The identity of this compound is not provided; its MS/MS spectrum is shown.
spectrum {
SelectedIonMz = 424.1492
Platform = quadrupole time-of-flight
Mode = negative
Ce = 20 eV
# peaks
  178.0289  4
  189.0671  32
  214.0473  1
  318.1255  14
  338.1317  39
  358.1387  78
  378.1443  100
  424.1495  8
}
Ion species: [M+HCOO]-
What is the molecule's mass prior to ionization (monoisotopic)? 379.1508
Note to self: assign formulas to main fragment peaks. 378.1443 C19H19F3N3O2-, 189.0671 C10H9N2O2-
Give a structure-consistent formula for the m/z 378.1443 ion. C19H19F3N3O2-
Formula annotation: C19H20F3N3O2
Anyone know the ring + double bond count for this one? 10
Predicted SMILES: CNC(=O)c1ccc(CNC(=O)NC(C)c2ccc(C(F)(F)F)cc2)cc1
